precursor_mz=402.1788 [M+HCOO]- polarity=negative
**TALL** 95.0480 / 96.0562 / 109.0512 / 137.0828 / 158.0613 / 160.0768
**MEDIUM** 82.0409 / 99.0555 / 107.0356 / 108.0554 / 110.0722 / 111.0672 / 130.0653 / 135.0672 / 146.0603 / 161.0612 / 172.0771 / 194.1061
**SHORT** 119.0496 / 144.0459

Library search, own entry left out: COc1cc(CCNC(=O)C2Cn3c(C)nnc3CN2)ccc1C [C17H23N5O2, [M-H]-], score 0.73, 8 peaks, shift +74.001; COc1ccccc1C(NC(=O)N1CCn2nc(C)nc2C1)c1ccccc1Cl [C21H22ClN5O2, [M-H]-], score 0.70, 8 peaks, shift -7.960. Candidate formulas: C18H23N5O3 (+1.4 ppm), C10H27N7O5S (+3.2 ppm), C12H24N9O2P (+4.3 ppm); 46 CHNOPSFCl formulas within 10 ppm. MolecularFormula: C18H23N5O3. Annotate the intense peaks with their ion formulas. 160.0768 C10H10NO-; 158.0613 C10H8NO-; 137.0828 C6H9N4-; 130.0653 C9H8N-; 96.0562 C4H6N3-. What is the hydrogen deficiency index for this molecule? 10. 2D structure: CNC(=O)C1Cn2c(C)nnc2CN1C(=O)CCc1ccccc1OC. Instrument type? Bruker timsTOF Pro 2. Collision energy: 60 eV. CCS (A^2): 190.3.
